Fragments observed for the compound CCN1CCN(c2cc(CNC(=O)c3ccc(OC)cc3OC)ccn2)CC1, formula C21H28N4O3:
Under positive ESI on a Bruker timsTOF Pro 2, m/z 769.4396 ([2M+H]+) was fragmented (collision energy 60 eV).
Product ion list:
72.0796 : 61 "C4H10N+" | 98.0964 : 33 "C6H12N+" | 149.0969 : 72 | 165.0565 : 42 "C9H9O3+" | 288.1381 : 42 | 314.1508 : 999 "C17H20N3O3+" | 340.1656 : 41 "C19H22N3O3+" | 385.2241 : 481 "C21H29N4O3+"
